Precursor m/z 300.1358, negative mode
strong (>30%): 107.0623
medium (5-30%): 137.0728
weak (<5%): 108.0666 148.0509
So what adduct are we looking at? [M-H]-. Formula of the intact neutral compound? C16H19N3O3. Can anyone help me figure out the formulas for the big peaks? 148.0509 C7H6N3O-; 137.0728 C7H9N2O-; 107.0623 C6H7N2-. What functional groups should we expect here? amide; furan; pyrazole. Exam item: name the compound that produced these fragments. 3-(oxolan-3-yl)-N-(4,5,6,7-tetrahydro-1-benzofuran-4-yl)-1H-pyrazole-4-carboxamide. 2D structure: c12occc1C(NC(=O)c1c[nH]nc1C1CCOC1)CCC2. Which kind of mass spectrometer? Bruker timsTOF Pro 2. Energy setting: 60 eV. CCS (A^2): 179.4.
